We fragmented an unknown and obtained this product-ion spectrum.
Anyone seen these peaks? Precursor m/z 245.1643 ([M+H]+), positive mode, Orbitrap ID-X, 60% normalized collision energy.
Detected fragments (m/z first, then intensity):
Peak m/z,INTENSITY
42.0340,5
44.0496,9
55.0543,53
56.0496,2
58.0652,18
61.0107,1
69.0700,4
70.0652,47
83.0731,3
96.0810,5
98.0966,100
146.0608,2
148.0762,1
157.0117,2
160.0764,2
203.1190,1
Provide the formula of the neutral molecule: C15H20N2O
Can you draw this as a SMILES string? C=CCCN1CC2CC(C1)c1cccc(=O)n1C2
Q: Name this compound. Rhombifoline
